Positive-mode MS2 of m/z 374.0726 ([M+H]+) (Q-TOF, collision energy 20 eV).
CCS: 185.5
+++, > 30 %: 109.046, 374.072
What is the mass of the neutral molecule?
373.0645
Possible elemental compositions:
C9H18F3NO9S (-0.3 ppm), C16H18ClFNO4P (+1.9 ppm), C16H12FN5O3S (+2.2 ppm), C11H18F2N3O5PS (-5.3 ppm), C16H15ClF3N3S (+6.9 ppm); 150 CHNOPSFCl formulas within 10 ppm
Formula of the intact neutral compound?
C16H12FN5O3S
Note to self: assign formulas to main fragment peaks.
109.046 C7H6F+
Can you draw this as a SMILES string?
O=C(NCc1ccccc1F)c1nc2n(n1)-c1ccccc1S(=O)(=O)N2
